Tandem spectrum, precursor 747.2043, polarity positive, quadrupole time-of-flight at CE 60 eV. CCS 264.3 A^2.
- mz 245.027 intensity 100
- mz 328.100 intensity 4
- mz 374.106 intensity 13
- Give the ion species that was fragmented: [2M+H]+
- Determine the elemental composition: C19H19NO5S
- Precursor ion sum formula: C38H39N2O10S2+
- Assign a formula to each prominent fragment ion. 374.106 C19H20NO5S+; 328.100 C18H18NO3S+; 245.027 C13H9O3S+
- Propose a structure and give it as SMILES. CC1(C(=O)O)CCN(C(=O)c2ccc(-c3ccc4c(c3)OCCO4)s2)C1
- Molecule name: 1-[5-(2,3-dihydro-1,4-benzodioxin-6-yl)thiophene-2-carbonyl]-3-methylpyrrolidine-3-carboxylic acid
